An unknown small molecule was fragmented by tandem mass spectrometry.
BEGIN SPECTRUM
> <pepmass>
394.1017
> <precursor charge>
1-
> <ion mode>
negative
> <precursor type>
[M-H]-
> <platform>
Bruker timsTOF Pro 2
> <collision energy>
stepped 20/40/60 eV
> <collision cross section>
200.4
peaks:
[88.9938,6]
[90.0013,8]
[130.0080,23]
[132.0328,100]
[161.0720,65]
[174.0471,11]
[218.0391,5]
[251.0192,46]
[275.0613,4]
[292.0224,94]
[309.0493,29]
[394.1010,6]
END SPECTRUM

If [M-H]- is correct, the neutral compound is 394.1017 + 1.0073 = 395.1090 Da.
Taking C16H21N5O3S2 from the 166 candidates at 10 ppm (+1.0 ppm error, RDBE 9).
Fragment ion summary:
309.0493 C12H13N4O2S2-, loss of C4H7NO
292.0224 C12H10N3O2S2-, loss of C4H10N2O
218.0391 C10H8N3OS-, loss of C6H12N2O2S
90.0013 C2H4NOS-, loss of C14H16N4O2S
Confirmed: CCOc1ccccc1Nc1nnc(SCC(=O)NC(=O)NC(C)C)s1 (C16H21N5O3S2).
